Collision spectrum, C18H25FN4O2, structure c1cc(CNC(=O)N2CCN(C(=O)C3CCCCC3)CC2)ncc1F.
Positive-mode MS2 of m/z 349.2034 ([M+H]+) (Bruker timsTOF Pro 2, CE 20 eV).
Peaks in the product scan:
strong (>30%): 153.047 [C7H6FN2O+] 197.166 [C11H21N2O+]
medium (5-30%): 87.092 [C4H11N2+] 349.204 [C18H26FN4O2+]
weak (<5%): 110.041 [C6H5FN+] 239.131 [C11H16FN4O+]
Collision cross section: 178.2
